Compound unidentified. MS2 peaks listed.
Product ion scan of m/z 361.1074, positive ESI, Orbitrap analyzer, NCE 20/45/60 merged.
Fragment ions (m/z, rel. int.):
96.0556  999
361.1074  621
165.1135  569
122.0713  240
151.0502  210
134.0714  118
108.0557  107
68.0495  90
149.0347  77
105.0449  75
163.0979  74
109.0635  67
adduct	[M+H]+
formula	C15H16N6O3S
smiles	O=c1[nH]c2ccc(S(=O)(=O)N3CCN(c4cccnn4)CC3)cc2[nH]1
